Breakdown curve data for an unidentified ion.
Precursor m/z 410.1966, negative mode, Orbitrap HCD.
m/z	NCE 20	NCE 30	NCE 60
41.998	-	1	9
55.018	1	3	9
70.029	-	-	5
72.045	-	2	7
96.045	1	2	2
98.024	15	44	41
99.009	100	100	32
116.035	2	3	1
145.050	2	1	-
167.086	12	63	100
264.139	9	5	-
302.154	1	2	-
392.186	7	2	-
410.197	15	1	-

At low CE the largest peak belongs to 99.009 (C4H3O3-); by high CE, 167.086 (C13H11-) is largest.
adduct: [M-H]-
fragments: 167.086 C13H11-; 99.009 C4H3O3-; 98.024 C4H4NO2-
formula: C24H29NO5
class: Biphenyls and derivatives
name: Sacubitril
smiles: CCOC(=O)C(C)CC(Cc1ccc(-c2ccccc2)cc1)NC(=O)CCC(=O)O
